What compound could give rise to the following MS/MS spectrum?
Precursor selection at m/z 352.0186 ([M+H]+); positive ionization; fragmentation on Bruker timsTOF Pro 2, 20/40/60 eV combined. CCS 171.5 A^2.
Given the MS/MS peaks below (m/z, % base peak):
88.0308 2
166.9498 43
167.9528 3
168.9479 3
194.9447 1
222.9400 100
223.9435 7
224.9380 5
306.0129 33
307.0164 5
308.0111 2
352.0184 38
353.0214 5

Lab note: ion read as [M+H]+, so M = 352.0186 - 1.0073 = 351.0113 Da.
Allowing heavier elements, C15H14BrNO4 fits at +2.0 ppm (RDBE 9).
The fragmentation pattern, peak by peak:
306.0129 C14H13BrNO2+, loss of formic acid (or H2O + CO) (CH2O2)
222.9400 C9H4BrO2+, loss of C6H11NO2
166.9498 C7H4Br+, loss of C8H11NO4
Each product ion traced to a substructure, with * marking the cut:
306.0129 *C1(C)CCN(C(=O)c2cc3cccc(Br)c3o2)C1
222.9400 *C(=O)c1cc2cccc(Br)c2o1
Answer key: 1-(7-bromo-1-benzofuran-2-carbonyl)-3-methylpyrrolidine-3-carboxylic acid (C15H14BrNO4); SMILES CC1(C(=O)O)CCN(C(=O)c2cc3cccc(Br)c3o2)C1
Record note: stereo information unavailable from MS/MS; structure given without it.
